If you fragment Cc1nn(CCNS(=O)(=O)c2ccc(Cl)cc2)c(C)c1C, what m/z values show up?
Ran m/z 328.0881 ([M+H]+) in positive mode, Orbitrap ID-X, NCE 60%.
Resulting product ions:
218.0038(3) "C8H9ClNO2S+"
174.9613(43) "C6H4ClO2S+"
150.1022(3) "C8H12N3+"
139.0054(100)
137.1069(7) "C8H13N2+"
129.0097(42)
123.0912(40) "C7H11N2+"
111.0912(75) "C6H11N2+"
111.0435(3)
110.9995(3) "C6H4Cl+"
93.0330(3)
86.9991(3)
70.0647(3)
51.0227(3)
